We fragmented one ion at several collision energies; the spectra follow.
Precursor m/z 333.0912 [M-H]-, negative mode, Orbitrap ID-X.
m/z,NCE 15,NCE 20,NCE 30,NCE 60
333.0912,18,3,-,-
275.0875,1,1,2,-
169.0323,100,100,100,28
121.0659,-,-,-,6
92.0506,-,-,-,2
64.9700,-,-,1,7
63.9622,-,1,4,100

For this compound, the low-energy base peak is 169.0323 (C8H9O2S-) and the high-energy base peak is 63.9622 (O2S-).
1. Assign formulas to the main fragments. 169.0323 C8H9O2S-; 63.9622 O2S-
2. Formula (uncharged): C16H18N2O4S
3. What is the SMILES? CCc1ccccc1S(=O)(=O)N(CC(=O)O)Cc1cccnc1
